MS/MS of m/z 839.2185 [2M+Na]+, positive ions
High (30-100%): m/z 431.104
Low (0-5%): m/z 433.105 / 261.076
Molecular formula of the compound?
C22H20N2O4S
Instrument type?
Bruker timsTOF Pro 2
Energy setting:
stepped 20/40/60 eV
Collision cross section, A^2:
281.1
